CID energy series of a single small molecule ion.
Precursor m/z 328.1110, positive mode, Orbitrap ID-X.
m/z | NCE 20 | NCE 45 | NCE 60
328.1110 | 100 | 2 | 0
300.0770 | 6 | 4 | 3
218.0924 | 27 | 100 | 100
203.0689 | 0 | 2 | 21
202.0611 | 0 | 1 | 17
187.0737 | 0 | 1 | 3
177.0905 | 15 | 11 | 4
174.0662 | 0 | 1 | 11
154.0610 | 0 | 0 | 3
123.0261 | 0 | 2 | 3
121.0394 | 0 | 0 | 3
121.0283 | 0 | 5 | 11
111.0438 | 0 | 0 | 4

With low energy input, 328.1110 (C17H18N3O2S+) is the prominent product ion; with high energy input, 218.0924 (C11H12N3O2+) is.
Adduct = [M+H]+
Formula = C17H17N3O2S
Smiles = COc1cc2ncnc(N3CCc4sccc4C3)c2cc1OC
